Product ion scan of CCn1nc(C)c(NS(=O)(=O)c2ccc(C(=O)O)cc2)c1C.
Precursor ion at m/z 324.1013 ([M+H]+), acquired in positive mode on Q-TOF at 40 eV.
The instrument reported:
strong (>30%): 124.0878 [C6H10N3+]
medium (5-30%): 139.1105 138.1034 [C7H12N3+] 107.0613 [C6H7N2+] 98.0846 83.0607 70.0654
weak (<5%): 111.0798 110.0719 [C5H8N3+] 97.0767 [C5H9N2+]
CCS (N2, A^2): 175.7
